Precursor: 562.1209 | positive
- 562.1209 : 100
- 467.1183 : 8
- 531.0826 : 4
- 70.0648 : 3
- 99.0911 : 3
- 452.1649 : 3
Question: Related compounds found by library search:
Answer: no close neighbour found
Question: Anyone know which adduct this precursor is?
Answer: [M+H]+
Question: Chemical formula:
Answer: C23H28BrN7O3S
Question: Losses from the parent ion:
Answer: CH5N (methylamine) to 531.0826
Question: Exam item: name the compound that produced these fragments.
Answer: ALK inhibitor 1
Question: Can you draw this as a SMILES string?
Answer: CNS(=O)(=O)c1ccccc1Nc1nc(Nc2ccc(N3CCN(C)CC3)cc2OC)ncc1Br
Question: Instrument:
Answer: Orbitrap ID-X
Question: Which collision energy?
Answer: NCE 20%
